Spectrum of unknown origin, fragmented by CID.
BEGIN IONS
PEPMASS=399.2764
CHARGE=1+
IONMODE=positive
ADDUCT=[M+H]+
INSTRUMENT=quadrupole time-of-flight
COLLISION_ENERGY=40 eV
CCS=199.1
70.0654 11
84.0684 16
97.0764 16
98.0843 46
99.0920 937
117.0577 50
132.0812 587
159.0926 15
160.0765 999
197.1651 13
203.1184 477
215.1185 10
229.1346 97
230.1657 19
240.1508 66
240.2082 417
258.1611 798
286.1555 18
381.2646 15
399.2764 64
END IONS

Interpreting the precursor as [M+H]+ gives M = 399.2764 - 1.0073, i.e. 398.2691 Da.
My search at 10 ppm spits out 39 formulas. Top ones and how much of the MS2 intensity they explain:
C23H34N4O2 +2.4 ppm, 100%
C18H35ClN8 +4.5 ppm, 78%
C16H31FN10O +6.3 ppm, 79%
Fragment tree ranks C23H34N4O2 first (+2.4 ppm, RDBE 9).
Interpreting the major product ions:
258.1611 C15H20N3O+, loss of C8H15NO
240.2082 C13H26N3O+, loss of C10H9NO
229.1346 C14H17N2O+, loss of C9H18N2O
203.1184 C12H15N2O+, loss of C11H20N2O
160.0765 C10H10NO+, loss of C13H25N3O
132.0812 C9H10N+, loss of C14H25N3O2
99.0920 C5H11N2+, loss of C18H24N2O2
Give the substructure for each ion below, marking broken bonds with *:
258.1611 *CN1CCN(C(=O)C2CCCc3cccnc32)CC1
240.2082 *N1CCN(CC(=O)N(C)C2CCCCC2)CC1
229.1346 *CCN(CC*)C(=O)C1CCCc2cccnc21
160.0765 *C(=O)C1CCCc2cccnc21
Final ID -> CN(C(=O)CN1CCN(C(=O)C2CCCc3cccnc32)CC1)C1CCCCC1 | C23H34N4O2
